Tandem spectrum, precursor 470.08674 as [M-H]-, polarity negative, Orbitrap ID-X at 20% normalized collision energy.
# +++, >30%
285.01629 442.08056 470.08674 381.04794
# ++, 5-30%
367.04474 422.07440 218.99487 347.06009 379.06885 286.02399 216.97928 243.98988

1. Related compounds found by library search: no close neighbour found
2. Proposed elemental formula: C17H19F2N7O3S2
3. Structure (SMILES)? Cc1nc(NC(=O)NCCc2nnn(CCF)n2)sc1-c1ccc(S(C)(=O)=O)c(F)c1
4. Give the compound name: NVP-QAV-572
